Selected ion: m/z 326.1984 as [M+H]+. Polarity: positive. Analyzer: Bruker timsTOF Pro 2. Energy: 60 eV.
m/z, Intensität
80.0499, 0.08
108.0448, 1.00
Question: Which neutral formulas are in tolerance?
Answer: C10H25ClFN9 (+1.8 ppm), C18H23N5O (+2.7 ppm), C13H23F4N5 (+6.7 ppm), C16H33Cl2NO (-8.6 ppm); 21 CHNOPSFCl formulas within 10 ppm
Question: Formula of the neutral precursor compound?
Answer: C18H23N5O
Question: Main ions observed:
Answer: 108.0448 C6H6NO+, 80.0499 C5H6N+
Question: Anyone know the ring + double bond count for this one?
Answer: 10
Question: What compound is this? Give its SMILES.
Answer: Cn1ccc(C(=O)N2CC(c3nc(C4CC4)n[nH]3)C(C3CC3)C2)c1
